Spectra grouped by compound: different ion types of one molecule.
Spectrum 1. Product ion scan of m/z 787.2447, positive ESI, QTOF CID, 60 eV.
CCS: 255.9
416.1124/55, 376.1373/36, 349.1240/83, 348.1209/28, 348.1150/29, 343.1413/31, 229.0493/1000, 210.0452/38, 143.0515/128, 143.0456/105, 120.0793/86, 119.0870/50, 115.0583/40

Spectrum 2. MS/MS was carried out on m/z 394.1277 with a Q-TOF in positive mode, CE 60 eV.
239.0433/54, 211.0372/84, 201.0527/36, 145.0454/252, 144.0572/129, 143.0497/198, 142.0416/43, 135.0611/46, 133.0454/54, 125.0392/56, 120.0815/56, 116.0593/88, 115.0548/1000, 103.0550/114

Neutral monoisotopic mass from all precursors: 393.1187 from 787.2447 as [2M+H]+, 393.1204 from 394.1277 as [M+H]+.
Question: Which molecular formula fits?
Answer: C20H18F3NO4
Question: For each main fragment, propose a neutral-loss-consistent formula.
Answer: from the [M+H]+ precursor, 211.0372 C11H6F3O+; 145.0454 C7H7F2O+; 144.0572 C10H8O+; 143.0497 C10H7O+; 125.0392 C7H6FO+
Question: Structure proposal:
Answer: O=C(O)C(CNC(=O)C1CC1c1ccccc1OC(F)(F)F)c1ccccc1
